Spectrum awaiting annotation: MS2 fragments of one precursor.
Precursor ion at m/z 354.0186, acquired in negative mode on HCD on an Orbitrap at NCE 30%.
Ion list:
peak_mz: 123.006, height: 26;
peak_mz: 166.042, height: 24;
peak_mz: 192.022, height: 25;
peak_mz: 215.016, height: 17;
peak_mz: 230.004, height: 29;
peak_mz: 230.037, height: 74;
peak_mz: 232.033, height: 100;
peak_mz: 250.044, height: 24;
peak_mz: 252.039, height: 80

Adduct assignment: [M-H]-
State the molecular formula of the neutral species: C13H13ClF3NO3S
Top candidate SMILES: CN(C(=O)CCC(F)(F)F)C1CS(=O)(=O)c2ccc(Cl)cc21
